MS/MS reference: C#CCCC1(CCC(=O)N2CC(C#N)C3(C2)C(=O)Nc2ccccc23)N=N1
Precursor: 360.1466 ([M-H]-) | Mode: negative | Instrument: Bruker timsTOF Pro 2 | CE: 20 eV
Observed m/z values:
m/z (Th): 183.0567; 185.0720; 195.0565; 212.0832; 332.1405; 360.1474
Int.: 0.31; 0.19; 0.02; 1.00; 0.05; 0.09
assignment: C11H7N2O-; C11H9N2O-; C12H7N2O-; C12H10N3O-; C20H18N3O2-; C20H18N5O2-
CCS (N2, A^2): 186.2
